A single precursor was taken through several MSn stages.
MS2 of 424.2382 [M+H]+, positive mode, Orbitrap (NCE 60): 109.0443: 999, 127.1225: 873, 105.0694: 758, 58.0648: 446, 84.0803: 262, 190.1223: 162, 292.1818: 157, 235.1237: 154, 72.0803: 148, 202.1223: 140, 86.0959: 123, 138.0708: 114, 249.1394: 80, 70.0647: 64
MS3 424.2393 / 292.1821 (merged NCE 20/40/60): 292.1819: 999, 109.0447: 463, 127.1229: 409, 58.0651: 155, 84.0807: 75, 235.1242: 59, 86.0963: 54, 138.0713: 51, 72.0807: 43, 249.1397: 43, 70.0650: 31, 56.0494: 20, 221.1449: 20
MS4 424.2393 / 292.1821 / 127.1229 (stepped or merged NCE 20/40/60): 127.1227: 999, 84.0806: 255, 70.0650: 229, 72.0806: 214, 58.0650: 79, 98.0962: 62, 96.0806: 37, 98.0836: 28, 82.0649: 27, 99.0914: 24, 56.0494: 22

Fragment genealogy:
C25H31FN3O2+, minus C9H8O gives C16H23FN3O+, minus C9H8FNO gives C7H15N2+
1. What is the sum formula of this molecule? C25H30FN3O2
2. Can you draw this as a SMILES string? O=C1C(N2CCCN(C(=O)Cc3cccc(C)c3)CC2)CCN1Cc1ccc(F)cc1
3. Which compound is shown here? 1-[(4-FLUOROPHENYL)METHYL]-3-{4-[2-(3-METHYLPHENYL)ACETYL]-1,4-DIAZEPAN-1-YL}PYRROLIDIN-2-ONE
